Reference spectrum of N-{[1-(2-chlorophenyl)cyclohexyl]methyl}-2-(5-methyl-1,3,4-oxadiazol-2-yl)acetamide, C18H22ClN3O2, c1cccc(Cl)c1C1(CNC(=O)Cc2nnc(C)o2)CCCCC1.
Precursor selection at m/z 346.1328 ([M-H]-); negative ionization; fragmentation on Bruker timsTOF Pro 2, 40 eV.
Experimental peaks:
289.111,999 | 268.149,156 | 253.131,25 | 97.041,599 <C4H5N2O-> | 96.032,137 | 95.026,271 <C4H3N2O->
CCS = 185.3
